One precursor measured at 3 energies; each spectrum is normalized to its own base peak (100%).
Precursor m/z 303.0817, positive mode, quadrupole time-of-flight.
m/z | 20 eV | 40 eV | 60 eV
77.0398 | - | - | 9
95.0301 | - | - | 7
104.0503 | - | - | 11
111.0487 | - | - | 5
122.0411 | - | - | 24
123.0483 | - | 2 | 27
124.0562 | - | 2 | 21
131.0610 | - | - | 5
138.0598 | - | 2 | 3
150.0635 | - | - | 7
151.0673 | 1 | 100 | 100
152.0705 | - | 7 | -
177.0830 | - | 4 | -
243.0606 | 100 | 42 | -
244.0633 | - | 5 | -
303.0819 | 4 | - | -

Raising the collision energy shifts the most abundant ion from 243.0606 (C10H12FN2O2S+) to 151.0673 (C8H8FN2+).
Adduct	[M+H]+
Formula	C12H15FN2O4S
Smiles	COC(=O)CNc1cc(N2CCCS2(=O)=O)ccc1F
